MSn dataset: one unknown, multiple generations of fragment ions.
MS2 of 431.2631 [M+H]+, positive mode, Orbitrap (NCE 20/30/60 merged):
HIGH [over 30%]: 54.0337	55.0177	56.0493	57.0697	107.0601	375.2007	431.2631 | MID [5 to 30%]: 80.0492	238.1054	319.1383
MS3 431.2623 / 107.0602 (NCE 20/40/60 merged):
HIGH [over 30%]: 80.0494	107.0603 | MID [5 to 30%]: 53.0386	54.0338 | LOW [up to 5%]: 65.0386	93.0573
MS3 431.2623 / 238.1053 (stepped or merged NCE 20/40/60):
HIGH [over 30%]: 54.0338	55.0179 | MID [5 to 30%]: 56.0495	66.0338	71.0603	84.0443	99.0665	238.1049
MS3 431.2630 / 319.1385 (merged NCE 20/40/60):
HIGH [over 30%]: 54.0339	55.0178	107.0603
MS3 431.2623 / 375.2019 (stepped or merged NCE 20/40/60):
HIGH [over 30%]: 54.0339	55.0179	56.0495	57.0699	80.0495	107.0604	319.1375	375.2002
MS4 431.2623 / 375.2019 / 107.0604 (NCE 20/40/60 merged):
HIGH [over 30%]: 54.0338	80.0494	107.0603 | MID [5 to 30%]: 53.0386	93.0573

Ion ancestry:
C19H31N10O2+, minus C13H24N8O2 gives C6H7N2+
C19H31N10O2+, minus C11H19N3 gives C8H12N7O2+
C19H31N10O2+, minus C8H16 gives C11H15N10O2+
C19H31N10O2+, minus C4H8 gives C15H23N10O2+, minus C9H16N8O2 gives C6H7N2+
{"formula": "C19H30N10O2", "name": "BTTAA", "smiles": "CC(C)(C)n1cc(CN(Cc2cn(CC(=O)O)nn2)Cc2cn(C(C)(C)C)nn2)nn1"}
